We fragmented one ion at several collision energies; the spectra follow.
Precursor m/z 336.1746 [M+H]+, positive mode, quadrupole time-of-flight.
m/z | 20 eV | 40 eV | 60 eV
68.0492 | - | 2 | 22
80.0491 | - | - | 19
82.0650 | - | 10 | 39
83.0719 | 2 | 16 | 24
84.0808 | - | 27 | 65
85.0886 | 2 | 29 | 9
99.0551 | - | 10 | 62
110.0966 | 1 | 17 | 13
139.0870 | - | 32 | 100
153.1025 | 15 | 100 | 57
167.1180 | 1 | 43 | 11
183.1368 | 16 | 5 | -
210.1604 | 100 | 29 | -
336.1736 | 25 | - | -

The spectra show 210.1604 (C11H20N3O+) as the strongest signal at low energy, with 139.0870 (C7H11N2O+) taking its place at high energy.
FRAGMENTS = 210.1604 C11H20N3O+; 167.1180 C9H15N2O+; 153.1025 C8H13N2O+; 139.0870 C7H11N2O+; 110.0966 C7H12N+; 99.0551 C4H7N2O+; 85.0886 C5H11N+; 84.0808 C5H10N+
FORMULA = C17H25N3O2S
SMILES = CN1CCN(C2CCN(CCS(=O)c3ccccc3)CC2)C1=O
